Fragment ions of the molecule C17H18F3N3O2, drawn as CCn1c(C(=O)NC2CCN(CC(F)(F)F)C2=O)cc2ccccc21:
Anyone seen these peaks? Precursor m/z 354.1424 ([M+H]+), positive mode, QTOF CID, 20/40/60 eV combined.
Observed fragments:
Product m/z | 172.076 | 154.065 | 144.081 | 144.045 | 143.073 | 127.054 | 117.070 | 116.051 | 115.054 | 91.054
intensity | 100 | 25 | 17 | 2 | 5 | 2 | 3 | 3 | 4 | 3
